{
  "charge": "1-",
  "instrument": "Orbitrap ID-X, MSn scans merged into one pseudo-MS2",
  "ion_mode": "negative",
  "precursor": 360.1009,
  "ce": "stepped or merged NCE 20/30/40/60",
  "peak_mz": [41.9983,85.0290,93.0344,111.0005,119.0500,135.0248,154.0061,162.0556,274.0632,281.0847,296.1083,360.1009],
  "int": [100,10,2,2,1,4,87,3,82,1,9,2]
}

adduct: [M-H]-
neutral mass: 361.1081
candidate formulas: C19H20ClNO4 (+0.3 ppm), C23H14F3N (+0.9 ppm), C14H29Cl2NOS2 (+3.9 ppm); 46 CHNOPSFCl formulas within 5 ppm
formula: C19H20ClNO4
diagnostic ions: 41.9983 = cyanate
name: bezafibrate
smiles: CC(C)(Oc1ccc(CCNC(=O)c2ccc(Cl)cc2)cc1)C(=O)O
